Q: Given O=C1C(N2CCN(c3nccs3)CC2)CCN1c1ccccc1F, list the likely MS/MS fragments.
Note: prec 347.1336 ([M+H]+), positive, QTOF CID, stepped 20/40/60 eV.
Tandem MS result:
strong (>30%): 124.0563 [C7H7FN+] 127.0330 [C5H7N2S+] 196.0911 347.1343 [C17H20FN4OS+]
medium (5-30%): 77.0385 [C6H5+] 96.0812 [C6H10N+] 100.0219 101.0173 [C3H5N2S+] 153.0489 221.1091 [C12H14FN2O+]
weak (<5%): 70.0653 [C4H8N+] 191.0985 [C11H12FN2+]
CCS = 174.9
